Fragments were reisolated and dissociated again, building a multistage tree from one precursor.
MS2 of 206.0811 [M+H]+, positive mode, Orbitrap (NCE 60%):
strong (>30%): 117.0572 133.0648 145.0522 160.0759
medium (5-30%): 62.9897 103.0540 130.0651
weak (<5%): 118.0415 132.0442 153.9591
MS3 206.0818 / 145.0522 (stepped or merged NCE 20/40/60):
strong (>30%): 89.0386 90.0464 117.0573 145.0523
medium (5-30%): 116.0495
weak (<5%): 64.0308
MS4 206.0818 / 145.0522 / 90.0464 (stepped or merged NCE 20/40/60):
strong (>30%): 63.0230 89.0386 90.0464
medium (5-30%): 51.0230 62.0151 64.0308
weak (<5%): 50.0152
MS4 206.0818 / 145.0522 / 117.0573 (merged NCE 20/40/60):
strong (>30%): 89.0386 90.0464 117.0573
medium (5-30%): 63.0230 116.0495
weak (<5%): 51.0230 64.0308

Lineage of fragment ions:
C11H12NO3+, minus C2H5O2 gives C9H7NO+, minus C2HNO gives C7H6+
C11H12NO3+, minus C2H5O2 gives C9H7NO+, minus CO gives C8H7N+
Question: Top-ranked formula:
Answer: C11H11NO3
Question: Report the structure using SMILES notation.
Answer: COc1ccc2[nH]cc(CC(=O)O)c2c1
Question: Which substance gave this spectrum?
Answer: 5-Methoxyindole-3-acetic acid
Question: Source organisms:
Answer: Solanum lycopersicum
